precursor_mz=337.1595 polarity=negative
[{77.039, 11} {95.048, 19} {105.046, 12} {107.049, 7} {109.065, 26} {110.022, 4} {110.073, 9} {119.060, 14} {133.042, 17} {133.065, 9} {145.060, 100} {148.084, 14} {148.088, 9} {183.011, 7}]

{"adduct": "[M-H]-", "neutral_mass": "338.1667", "candidate_formulas": "C15H20F2N6O (+0.3 ppm), C7H22ClF3N10 (-0.5 ppm), C13H25F2N4O2P (-4.6 ppm), C14H30N2O3S2 (-8.9 ppm); 42 CHNOPSFCl formulas within 10 ppm", "formula": "C15H20F2N6O", "fragments": "145.060 C6H7F2N2-; 133.042 C7H5N2O-", "rdbe": "8", "groups": "amide; pyrazole", "smiles": "CCc1nc2n(n1)CC(NC(=O)c1cn(CC(F)F)nc1C)CC2", "instrument": "Bruker timsTOF Pro 2", "collision_energy": "60 eV", "ccs": "187.6"}
